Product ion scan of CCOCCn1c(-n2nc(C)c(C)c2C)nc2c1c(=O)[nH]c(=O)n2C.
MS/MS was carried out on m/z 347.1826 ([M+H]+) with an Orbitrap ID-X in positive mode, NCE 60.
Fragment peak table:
moz = [42.034, 45.034, 67.029, 80.049, 96.081, 111.092, 120.056, 122.084, 123.092, 139.087, 148.087, 150.103, 162.103, 164.082, 177.114, 189.114, 217.109, 229.109, 258.135, 301.141]
y = [8, 8, 13, 11, 6, 14, 28, 5, 78, 100, 15, 7, 13, 7, 9, 21, 7, 23, 7, 9]
ion = ["", "C2H5O+", "", "C5H6N+", "", "C6H11N2+", "", "", "", "", "", "", "", "", "", "", "", "", "", "C14H17N6O2+"]
